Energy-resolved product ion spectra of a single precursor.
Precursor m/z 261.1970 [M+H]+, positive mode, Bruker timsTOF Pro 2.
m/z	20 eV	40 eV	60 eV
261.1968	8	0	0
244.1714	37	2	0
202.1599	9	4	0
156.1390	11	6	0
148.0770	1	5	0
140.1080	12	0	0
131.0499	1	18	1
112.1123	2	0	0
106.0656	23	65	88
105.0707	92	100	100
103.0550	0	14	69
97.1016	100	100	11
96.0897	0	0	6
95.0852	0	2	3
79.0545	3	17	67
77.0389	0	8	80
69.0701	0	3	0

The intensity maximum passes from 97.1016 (C7H13+) at low energy to 105.0707 (C8H9+) at high energy.
Assigned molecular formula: C16H24N2O. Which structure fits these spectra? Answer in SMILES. NC(CC(=O)NCC1CCCCC1)c1ccccc1. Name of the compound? 3-amino-N-(cyclohexylmethyl)-3-phenylpropanamide.
